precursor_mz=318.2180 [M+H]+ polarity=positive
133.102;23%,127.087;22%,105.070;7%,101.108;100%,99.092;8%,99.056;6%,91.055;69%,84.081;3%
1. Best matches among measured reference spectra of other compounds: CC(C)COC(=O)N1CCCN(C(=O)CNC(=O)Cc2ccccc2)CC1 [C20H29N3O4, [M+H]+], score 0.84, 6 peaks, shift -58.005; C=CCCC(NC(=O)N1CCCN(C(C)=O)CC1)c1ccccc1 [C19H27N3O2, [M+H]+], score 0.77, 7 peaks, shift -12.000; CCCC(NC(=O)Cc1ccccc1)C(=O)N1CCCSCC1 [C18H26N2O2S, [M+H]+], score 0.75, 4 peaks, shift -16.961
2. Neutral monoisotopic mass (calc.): 317.2103
3. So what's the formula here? C18H27N3O2
4. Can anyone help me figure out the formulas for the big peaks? 133.102 C10H13+, 127.087 C6H11N2O+, 101.108 C5H13N2+, 99.092 C5H11N2+, 91.055 C7H7+
5. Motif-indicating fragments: 91.055 = benzyl/tropylium
6. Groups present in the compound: amide, urea, benzene ring
7. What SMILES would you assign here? CC(C)C(CC(=O)N1CCCN(C(N)=O)CC1)c1ccccc1
8. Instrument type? Bruker timsTOF Pro 2
9. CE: 40 eV
10. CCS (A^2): 172.4
